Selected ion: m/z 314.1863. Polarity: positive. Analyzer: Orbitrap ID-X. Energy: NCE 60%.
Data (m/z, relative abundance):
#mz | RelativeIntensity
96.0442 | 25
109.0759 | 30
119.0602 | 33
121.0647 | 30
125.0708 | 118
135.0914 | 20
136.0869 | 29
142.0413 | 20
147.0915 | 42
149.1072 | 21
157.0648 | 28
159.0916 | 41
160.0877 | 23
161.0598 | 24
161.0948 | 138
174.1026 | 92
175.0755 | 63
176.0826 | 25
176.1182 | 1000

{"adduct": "[M+H]+", "precursor_ion": "C18H24N3O2+", "formula": "C18H23N3O2", "smiles": "O(C)c1cc(OC)ccc1C1CCCN1c1nc(C)cc(C)n1"}
